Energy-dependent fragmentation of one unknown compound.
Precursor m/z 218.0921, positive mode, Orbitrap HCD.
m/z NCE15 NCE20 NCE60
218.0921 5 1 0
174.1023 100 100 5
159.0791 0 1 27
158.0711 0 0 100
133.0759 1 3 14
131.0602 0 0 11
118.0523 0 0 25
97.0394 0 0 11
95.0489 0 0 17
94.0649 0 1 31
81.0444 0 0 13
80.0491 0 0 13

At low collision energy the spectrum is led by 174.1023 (C10H12N3+); at high energy, 158.0711 (C9H8N3+) takes over.
Question: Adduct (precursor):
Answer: [M+H]+
Question: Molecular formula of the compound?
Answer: C11H11N3O2
Question: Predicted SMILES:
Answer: Cc1cc(C(=O)O)c(C)n1-c1ncccn1
